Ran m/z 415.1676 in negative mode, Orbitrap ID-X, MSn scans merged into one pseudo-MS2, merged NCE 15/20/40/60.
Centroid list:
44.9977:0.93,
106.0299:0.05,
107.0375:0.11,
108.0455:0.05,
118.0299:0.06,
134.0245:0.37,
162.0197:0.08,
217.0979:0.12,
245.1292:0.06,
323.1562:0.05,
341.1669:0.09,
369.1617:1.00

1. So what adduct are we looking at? [M+HCOO]-
2. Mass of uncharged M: 370.1693
3. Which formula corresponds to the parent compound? C21H23FN2O3
4. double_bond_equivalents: 11
5. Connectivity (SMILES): CC(c1ccccc1F)N1CCC(C(=O)Nc2ccc3c(c2)OCO3)CC1
